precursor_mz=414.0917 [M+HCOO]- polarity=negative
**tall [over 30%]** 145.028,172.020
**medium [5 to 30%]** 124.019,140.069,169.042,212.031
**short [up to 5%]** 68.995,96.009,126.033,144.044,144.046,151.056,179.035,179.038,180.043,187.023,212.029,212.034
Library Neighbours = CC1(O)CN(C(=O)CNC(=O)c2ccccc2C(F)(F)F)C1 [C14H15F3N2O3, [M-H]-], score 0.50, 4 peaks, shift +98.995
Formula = C16H14F3N3O4
Precursor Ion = C17H15F3N3O6-
Fragments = 172.020 C10H3FNO-, 145.028 C7H4F3-, 124.019 C9H2N-
Smiles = C(F)(F)(F)c1ccccc1-c1cc(C(=O)N2CC(=O)NC(CO)C2)no1
Instrument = Bruker timsTOF Pro 2
Collision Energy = 60 eV
Ccs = 186.5
